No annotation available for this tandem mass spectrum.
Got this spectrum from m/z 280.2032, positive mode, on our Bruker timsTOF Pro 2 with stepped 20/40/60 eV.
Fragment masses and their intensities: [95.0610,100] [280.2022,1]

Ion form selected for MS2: [M+H]+
Anyone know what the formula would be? C15H25N3O2
Top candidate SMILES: Cn1nccc1COCC(=O)N1CCCC1C(C)(C)C
Best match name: 1-(2-tert-butylpyrrolidin-1-yl)-2-[(1-methyl-1H-pyrazol-5-yl)methoxy]ethan-1-one
